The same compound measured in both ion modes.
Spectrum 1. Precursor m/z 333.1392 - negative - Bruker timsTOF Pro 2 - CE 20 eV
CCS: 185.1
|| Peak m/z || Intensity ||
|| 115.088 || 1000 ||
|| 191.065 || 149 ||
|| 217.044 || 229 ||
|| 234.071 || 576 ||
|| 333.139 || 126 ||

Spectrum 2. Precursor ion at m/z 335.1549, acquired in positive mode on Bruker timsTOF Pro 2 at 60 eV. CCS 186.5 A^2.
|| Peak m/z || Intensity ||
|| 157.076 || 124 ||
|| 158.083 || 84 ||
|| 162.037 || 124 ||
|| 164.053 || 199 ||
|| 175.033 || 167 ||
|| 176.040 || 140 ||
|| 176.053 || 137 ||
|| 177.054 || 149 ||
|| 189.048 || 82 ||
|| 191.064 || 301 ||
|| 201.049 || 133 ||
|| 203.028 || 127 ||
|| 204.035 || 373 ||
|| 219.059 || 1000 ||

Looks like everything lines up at 334.1465 from 333.1392 as [M-H]-; 334.1476 from 335.1549 as [M+H]+ neutral.
Q: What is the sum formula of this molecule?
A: C16H22N4O2S
Q: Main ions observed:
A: from the [M-H]- precursor, 234.071 C11H12N3OS-, 217.044 C11H9N2OS-, 191.065 C10H11N2S-, 115.088 C5H11N2O-
Q: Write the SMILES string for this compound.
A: C(=O)(NC(=O)NCC(C)C)C(C)Sc1nc(C)cc(C)c1C#N
Q: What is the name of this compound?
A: 1-{2-[(3-cyano-4,6-dimethylpyridin-2-yl)sulfanyl]propanoyl}-3-(2-methylpropyl)urea
